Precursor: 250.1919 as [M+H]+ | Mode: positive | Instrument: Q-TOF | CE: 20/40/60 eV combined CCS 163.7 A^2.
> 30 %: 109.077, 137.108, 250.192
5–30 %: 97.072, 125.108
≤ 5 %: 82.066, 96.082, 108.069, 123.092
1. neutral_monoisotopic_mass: 249.1841
2. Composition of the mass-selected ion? C14H24N3O+
3. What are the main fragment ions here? 137.108 C8H13N2+; 125.108 C7H13N2+; 123.092 C7H11N2+; 109.077 C6H9N2+; 82.066 C5H8N+
4. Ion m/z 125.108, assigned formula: C7H13N2+
5. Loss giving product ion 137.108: C6H11NO
6. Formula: C14H23N3O
7. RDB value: 5
8. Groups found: amide, pyrazole
9. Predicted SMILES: CCn1nc(C)c(CNC(=O)C2CC2(C)C)c1C
